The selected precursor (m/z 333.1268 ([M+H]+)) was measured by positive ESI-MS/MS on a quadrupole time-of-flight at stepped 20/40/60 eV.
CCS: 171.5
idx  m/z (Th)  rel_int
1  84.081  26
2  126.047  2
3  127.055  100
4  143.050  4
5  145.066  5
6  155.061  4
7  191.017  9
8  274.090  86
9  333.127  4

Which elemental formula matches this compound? C17H20N2O3S
Connectivity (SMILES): CNC(=O)C1CCCCN1S(=O)(=O)c1cccc2ccccc12
